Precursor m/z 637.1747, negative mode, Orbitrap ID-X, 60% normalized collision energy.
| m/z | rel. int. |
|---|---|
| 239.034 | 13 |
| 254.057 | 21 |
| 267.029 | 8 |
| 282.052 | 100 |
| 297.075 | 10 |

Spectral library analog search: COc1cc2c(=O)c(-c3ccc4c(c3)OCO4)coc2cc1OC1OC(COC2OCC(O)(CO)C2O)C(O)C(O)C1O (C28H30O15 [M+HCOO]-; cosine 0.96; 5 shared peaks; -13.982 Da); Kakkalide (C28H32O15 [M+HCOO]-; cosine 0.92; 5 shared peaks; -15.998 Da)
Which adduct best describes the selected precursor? [M+HCOO]-
Uncharged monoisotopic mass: 592.1792
Possible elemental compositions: C16H29F5N6O12 (+0.2 ppm), C30H29ClF4N2O4 (+2.2 ppm), C22H33ClF4N4O6S (+3.3 ppm), C28H32O14 (-4.6 ppm); 411 CHNOPSFCl formulas within 5 ppm
Neutral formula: C28H32O14
Identify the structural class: Isoflavonoids / Isoflavonoid O-glycosides
Propose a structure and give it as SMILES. OC1C(Oc2cc3occ(-c4ccc(OC)cc4)c(=O)c3cc2OC)OC(COC2OCC(O)(CO)C2O)C(O)C1O
Family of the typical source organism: Rutaceae
